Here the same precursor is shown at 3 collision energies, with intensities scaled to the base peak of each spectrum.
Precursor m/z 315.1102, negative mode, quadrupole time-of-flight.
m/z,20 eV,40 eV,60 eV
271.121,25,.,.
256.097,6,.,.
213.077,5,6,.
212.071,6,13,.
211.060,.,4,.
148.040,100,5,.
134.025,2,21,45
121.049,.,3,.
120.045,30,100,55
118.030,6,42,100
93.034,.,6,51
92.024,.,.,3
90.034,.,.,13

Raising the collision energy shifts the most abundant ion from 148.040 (C8H6NO2-) to 118.030 (C7H4NO-).
1. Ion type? [M-H]-
2. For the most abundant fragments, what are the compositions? 271.121 C14H15N4O2-, 148.040 C8H6NO2-, 134.025 C7H4NO2-, 120.045 C7H6NO-, 118.030 C7H4NO-, 90.034 C6H4N-
3. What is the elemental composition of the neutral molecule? C15H16N4O4
4. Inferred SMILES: COCCn1ccc(NC(=O)Cn2c(=O)oc3ccccc32)n1
